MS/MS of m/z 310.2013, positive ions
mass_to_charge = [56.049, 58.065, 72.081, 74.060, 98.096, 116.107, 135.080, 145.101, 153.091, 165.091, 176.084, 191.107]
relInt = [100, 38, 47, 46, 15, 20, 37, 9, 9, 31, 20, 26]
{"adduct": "[M+H]+", "formula": "C17H27NO4", "fragments": "191.107 C12H15O2+; 165.091 C10H13O2+; 135.080 C9H11O+; 116.107 C6H14NO+; 74.060 C3H8NO+; 72.081 C4H10N+; 58.065 C3H8N+; 56.049 C3H6N+", "class": "Phenol esters", "name": "Metipranolol", "smiles": "c1(C)c(C)c(OCC(O)CNC(C)C)cc(C)c1OC(C)=O", "instrument": "Orbitrap ID-X", "collision_energy": "NCE 60%"}
